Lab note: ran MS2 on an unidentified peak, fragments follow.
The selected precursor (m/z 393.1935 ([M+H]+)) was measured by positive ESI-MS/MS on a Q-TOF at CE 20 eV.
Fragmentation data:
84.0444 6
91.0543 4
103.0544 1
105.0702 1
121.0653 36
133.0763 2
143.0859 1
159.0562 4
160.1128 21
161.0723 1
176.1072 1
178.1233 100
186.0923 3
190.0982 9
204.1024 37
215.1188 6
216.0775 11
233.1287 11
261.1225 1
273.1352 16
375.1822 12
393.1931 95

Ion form [M+H]+; neutral M computed as 393.1935 - 1.0073 = 392.1862.
Candidate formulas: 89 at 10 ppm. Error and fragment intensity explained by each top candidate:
C19H25FN4O4 +0.6 ppm, 100%
C15H24N10OS +1.8 ppm, 100%
C13H26FN8O3P +3.2 ppm, 94%
C22H24N4O3 +3.5 ppm, 100%
Parsimony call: C22H24N4O3 (+3.5 ppm, RDBE 13) beats C19H25FN4O4, which covers the fragments equally but needs more heteroatom kinds.
Main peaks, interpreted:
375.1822 C22H23N4O2+, loss of water (H2O)
273.1352 C14H17N4O2+, loss of C8H8O
233.1287 C13H17N2O2+, loss of C9H8N2O
216.0775 C11H10N3O2+, loss of C11H15NO
204.1024 C12H14NO2+, loss of C10H11N3O
190.0982 C10H12N3O+, loss of C12H13NO2
178.1233 C11H16NO+, loss of C11H9N3O2
160.1128 C11H14N+, loss of C11H11N3O3
121.0653 C8H9O+, loss of C14H16N4O2
Which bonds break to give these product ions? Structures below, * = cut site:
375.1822 *C(C)CN(CC(*)c1ccccc1)C(=O)NCc1nc(Cc2ccccc2)no1
273.1352 *C(C)CN(*)C(=O)NCc1nc(Cc2ccccc2)no1
233.1287 *CNC(=O)N1CC(C)OC(c2ccccc2)C1
216.0775 *C(=O)NCc1nc(Cc2ccccc2)no1
Solution: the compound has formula C22H24N4O3 and SMILES CC1CN(C(=O)NCc2nc(Cc3ccccc3)no2)CC(c2ccccc2)O1.
Positional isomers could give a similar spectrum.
